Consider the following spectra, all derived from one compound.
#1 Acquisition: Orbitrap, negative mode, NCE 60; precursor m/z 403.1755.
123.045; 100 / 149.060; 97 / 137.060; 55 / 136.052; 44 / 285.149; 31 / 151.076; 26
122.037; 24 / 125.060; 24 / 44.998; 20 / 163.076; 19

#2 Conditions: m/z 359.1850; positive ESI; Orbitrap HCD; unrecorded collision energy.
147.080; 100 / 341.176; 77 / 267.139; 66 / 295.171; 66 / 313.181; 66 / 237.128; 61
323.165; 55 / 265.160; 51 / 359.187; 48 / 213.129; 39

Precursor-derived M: 358.1773 from 403.1755 as [M+HCOO]-, 358.1777 from 359.1850 as [M+H]+.
Elemental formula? C21H26O5
Assign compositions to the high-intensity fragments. from the [M+HCOO]- precursor, 285.149 C18H21O3-; 149.060 C9H9O2-; 137.060 C8H9O2-; 136.052 C8H8O2-; 123.045 C7H7O2-
Resolved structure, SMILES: CC12C=CC(=O)C=C1CCC1C2C(=O)CC2(C)C1CCC2(O)C(=O)CO
Name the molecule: prednisone
